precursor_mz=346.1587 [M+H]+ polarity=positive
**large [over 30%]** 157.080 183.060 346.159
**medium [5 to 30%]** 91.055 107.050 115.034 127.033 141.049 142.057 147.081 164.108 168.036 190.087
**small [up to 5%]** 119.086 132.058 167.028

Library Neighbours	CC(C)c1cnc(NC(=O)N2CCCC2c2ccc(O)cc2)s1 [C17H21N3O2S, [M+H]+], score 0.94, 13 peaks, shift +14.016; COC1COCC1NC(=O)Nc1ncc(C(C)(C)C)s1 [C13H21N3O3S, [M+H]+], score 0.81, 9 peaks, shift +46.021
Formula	C18H23N3O2S
Fragments	183.060 C8H11N2OS+, 164.108 C10H14NO+, 157.080 C7H13N2S+, 147.081 C10H11O+, 142.057 C6H10N2S+, 141.049 C6H9N2S+, 115.034 C4H7N2S+, 107.050 C7H7O+
Groups	phenol, urea, benzene ring, pyrrolidine, thiazole
Smiles	Cc1sc(NC(=O)N2CCCC2c2ccc(O)cc2)nc1C(C)C
Name	2-(4-hydroxyphenyl)-N-[5-methyl-4-(propan-2-yl)-1,3-thiazol-2-yl]pyrrolidine-1-carboxamide
Instrument	Bruker timsTOF Pro 2
Collision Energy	20/40/60 eV combined
Ccs	184.0
